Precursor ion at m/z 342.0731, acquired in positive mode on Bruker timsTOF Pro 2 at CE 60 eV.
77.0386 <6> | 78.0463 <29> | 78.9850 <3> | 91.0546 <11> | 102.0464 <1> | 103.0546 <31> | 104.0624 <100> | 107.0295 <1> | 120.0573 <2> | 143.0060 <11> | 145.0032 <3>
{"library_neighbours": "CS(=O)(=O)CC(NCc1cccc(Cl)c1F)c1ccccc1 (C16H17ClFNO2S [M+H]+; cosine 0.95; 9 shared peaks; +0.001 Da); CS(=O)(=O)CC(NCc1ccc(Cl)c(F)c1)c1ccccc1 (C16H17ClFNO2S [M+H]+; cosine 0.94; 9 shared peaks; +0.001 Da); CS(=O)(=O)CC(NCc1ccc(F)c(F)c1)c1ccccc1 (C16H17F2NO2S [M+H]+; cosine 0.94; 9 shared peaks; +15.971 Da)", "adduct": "[M+H]+", "neutral_mass": "341.0653", "candidate_formulas": "C16H17ClFNO2S (+1.7 ppm), C12H10F3N7S (-3.6 ppm), C14H13F6NS (-4.3 ppm), C12H21FNO3PS2 (-7.7 ppm); 97 CHNOPSFCl formulas within 10 ppm", "formula": "C16H17ClFNO2S", "fragments": "104.0624 C8H8+, 103.0546 C8H7+, 78.0463 C6H6+", "smiles": "c1cccc(C(CS(C)(=O)=O)NCc2cc(F)ccc2Cl)c1"}
